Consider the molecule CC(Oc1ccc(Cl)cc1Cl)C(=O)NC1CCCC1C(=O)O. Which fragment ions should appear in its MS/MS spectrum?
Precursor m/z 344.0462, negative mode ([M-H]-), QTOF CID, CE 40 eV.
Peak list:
124.979,6; 159.972,8; 160.957,100
CCS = 179.3
